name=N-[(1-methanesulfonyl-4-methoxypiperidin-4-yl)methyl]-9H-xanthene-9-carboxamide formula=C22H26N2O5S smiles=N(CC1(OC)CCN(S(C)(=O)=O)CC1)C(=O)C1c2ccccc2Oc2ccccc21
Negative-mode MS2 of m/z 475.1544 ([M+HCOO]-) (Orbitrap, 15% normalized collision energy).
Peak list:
big peaks (over 30%): m/z 429.148 [C22H25N2O5S-],181.065
mid-size peaks (5 to 30%): m/z 44.998
